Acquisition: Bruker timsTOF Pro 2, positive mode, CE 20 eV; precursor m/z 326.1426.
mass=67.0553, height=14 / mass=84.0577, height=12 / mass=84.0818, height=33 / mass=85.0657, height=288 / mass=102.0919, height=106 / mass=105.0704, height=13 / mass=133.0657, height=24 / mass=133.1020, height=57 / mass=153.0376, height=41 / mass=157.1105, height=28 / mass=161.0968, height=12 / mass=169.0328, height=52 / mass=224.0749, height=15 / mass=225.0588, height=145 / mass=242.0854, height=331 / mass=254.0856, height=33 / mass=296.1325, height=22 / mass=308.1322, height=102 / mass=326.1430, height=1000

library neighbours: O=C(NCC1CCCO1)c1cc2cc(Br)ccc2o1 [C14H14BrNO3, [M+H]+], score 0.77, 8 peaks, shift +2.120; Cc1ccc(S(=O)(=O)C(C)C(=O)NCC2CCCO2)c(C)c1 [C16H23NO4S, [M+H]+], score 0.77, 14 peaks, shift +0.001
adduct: [M+H]+
candidate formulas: C14H17F2N5O2 (+0.9 ppm), C16H23NO4S (+1.7 ppm), C13H24FNO5S (-1.8 ppm), C12H23NO9 (-6.0 ppm); 38 CHNOPSFCl formulas within 10 ppm
formula: C16H23NO4S
smiles: Cc1ccc(S(=O)(=O)C(C)C(=O)NCC2CCCO2)cc1C
name: 2-(3,4-dimethylbenzenesulfonyl)-N-[(oxolan-2-yl)methyl]propanamide
